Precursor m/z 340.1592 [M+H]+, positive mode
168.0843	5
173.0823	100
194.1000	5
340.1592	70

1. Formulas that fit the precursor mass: C18H21N5S (+0.5 ppm), C10H22F5N5S (+0.9 ppm), C17H23ClFN3O (+1.6 ppm); 20 CHNOPSFCl formulas within 5 ppm
2. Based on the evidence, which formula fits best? C18H21N5S
3. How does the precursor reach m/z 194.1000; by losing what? C7H6N4
4. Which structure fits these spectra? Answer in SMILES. s1cccc1C1CCN(CCNc2ncnc3cnccc23)CC1
5. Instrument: Orbitrap ID-X
6. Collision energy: NCE 20%
